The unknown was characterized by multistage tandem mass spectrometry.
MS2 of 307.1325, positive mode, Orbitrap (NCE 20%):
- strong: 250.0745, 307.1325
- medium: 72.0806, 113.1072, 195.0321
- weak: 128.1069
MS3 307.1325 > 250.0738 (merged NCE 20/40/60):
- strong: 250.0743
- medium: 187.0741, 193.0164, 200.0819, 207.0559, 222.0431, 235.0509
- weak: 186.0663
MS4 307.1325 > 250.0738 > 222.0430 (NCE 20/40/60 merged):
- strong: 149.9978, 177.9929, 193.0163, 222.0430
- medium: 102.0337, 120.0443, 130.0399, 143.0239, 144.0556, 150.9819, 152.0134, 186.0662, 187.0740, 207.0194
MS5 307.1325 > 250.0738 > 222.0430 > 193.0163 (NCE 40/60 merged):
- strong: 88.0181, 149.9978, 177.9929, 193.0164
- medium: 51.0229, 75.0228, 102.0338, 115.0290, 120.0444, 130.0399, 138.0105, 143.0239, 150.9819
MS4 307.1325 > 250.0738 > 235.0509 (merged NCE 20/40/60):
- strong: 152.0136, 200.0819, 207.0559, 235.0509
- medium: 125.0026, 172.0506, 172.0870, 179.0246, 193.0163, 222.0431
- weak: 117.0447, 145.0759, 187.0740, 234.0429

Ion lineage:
C15H20ClN4O+ -(C3H7N)-> C12H13ClN3O+ -(C2H4)-> C10H9ClN3O+ -(CH3N)-> C9H6ClN2O+
C15H20ClN4O+ -(C3H7N)-> C12H13ClN3O+ -(CH3)-> C11H10ClN3O+
Question: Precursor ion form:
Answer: [M+H]+
Question: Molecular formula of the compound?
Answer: C15H19ClN4O
Question: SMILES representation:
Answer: COc1cc2ncnc(N3CCCN(C)CC3)c2cc1Cl
